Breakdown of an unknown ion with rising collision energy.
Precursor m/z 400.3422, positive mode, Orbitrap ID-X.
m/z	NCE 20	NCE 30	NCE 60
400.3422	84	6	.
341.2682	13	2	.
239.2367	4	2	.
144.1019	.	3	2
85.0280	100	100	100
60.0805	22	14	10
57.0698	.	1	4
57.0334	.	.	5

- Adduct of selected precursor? [M]+
- Write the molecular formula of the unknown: C23H46NO4+
- What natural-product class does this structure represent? Fatty acids; Fatty esters; Fatty acyl carnitines
- Best-matching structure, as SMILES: CCCCCCCCCCCCCCCC(=O)OC(CC(=O)O)C[N+](C)(C)C
- Chemical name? L-Palmitoylcarnitine
